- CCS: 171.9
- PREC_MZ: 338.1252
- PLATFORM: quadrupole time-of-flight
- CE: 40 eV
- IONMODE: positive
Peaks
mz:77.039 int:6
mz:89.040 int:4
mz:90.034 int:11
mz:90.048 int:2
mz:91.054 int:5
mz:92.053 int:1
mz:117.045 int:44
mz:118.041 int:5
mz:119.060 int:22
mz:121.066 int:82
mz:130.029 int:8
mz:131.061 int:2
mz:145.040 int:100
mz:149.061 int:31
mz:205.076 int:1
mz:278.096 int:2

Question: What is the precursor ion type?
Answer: [M+H]+
Question: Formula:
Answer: C17H15N5O3
Question: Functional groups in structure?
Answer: ester, amide, methoxy, benzene ring
Question: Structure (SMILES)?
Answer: COC(=O)c1ccc(CNC(=O)c2cccc(-n3cnnn3)c2)cc1
